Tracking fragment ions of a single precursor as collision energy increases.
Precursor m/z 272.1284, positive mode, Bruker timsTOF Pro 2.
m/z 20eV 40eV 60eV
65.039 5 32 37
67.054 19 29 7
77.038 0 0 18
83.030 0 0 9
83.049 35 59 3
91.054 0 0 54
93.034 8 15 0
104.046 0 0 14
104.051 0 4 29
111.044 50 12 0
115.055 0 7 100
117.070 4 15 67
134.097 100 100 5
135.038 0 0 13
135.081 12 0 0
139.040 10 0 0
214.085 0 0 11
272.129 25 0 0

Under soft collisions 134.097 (C9H12N+) leads; under hard collisions 115.055 (C9H7+) leads.
ADDUCT: [M+H]+
FRAGMENTS: 139.040 C7H7O3+, 135.081 C9H11O+, 134.097 C9H12N+, 117.070 C9H9+, 115.055 C9H7+, 111.044 C6H7O2+, 104.051 C7H6N+, 93.034 C6H5O+
FORMULA: C16H17NO3
SMILES: O=C(O)C12CC(C(=O)NC3(c4ccccc4)CC3)(C1)C2
